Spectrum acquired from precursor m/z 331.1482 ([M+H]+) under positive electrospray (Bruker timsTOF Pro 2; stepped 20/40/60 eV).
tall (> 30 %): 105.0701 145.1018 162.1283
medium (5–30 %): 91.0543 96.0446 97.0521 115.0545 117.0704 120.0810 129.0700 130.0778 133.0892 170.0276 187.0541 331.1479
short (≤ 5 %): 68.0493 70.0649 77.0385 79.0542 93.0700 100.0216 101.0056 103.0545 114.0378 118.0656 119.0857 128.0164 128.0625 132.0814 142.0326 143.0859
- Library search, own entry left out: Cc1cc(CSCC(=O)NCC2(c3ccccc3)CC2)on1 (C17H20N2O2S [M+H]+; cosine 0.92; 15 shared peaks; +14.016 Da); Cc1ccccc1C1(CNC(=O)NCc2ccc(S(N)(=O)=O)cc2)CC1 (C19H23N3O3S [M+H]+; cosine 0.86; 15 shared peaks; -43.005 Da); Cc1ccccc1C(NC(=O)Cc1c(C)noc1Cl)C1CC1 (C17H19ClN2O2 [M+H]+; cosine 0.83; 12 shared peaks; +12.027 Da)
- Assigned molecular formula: C18H22N2O2S
- Main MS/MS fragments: 162.1283 C11H16N+, 145.1018 C11H13+, 105.0701 C8H9+
- Key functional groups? amide, thioether, benzene ring
- Suggested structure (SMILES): Cc1ccc(C(NC(=O)CSCc2cc(C)no2)C2CC2)cc1
